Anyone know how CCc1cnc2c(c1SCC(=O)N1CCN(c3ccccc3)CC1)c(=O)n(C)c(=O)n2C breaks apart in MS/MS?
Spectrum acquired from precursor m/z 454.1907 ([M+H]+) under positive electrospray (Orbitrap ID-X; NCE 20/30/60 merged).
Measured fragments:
{"m_z": [120.0803, 163.1227, 168.0475, 206.0745, 207.0582, 221.0378, 248.0486, 249.0564, 250.0642, 264.0798, 292.0749, 454.1896],
 "intensity": [4, 15, 2, 5, 3, 2, 9, 16, 28, 100, 41, 29],
 "ion": ["C8H10N+", "C10H15N2+", "", "C10H12N3S+", "C10H11N2OS+", "C10H9N2O2S+", "C11H10N3O2S+", "", "C11H12N3O2S+", "C12H14N3O2S+", "C13H14N3O3S+", "C23H28N5O3S+"]}
